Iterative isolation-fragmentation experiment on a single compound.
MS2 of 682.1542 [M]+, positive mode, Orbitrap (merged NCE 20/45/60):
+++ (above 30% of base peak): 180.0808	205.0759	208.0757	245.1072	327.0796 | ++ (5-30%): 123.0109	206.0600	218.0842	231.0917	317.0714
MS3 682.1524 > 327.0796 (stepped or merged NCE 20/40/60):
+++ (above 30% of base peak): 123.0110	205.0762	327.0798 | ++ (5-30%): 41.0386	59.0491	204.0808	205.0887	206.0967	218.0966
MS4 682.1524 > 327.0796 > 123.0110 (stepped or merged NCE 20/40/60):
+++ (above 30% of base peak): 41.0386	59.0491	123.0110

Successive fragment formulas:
C32H32N3O10S2+ -(C15H17NO7S)-> C17H15N2O3S+ -(C14H8N2)-> C3H7O3S+
Formula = C32H32N3O10S2+
Smiles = O(C(=O)CCCN(C(=O)c1c2ccccc2[n+](CCCS(=O)(=O)O)c2ccccc12)S(=O)(=O)c1ccc(C)cc1)N1C(=O)CCC1=O
